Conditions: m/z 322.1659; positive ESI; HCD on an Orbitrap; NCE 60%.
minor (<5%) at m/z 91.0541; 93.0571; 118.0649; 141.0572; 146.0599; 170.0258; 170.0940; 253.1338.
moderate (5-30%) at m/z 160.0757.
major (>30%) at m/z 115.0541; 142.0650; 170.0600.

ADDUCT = [M+H]+
FORMULA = C18H19N5O
SMILES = O=C(c1ccc(-n2cccc2)cc1)N1CCCC1Cn1nccn1
